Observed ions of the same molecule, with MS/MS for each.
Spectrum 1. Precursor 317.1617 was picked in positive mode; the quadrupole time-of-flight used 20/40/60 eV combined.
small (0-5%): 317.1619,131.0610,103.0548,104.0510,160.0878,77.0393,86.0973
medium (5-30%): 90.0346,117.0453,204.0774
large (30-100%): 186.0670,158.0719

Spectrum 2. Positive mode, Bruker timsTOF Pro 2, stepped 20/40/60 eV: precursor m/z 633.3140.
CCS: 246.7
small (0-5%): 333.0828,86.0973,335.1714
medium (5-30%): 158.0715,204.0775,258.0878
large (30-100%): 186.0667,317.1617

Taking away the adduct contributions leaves 316.1544 from 317.1617 as [M+H]+; 316.1534 from 633.3140 as [2M+H]+.
{"formula": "C16H20N4O3", "fragments": "from the [2M+H]+ precursor, 317.1617 C16H21N4O3+; 258.0878 C13H12N3O3+; 204.0775 C10H10N3O2+; 186.0667 C10H8N3O+; 158.0715 C9H8N3+", "smiles": "Cc1nc(-c2cccc(C(=O)OC(C)C(=O)NC(C)C)c2)n[nH]1"}
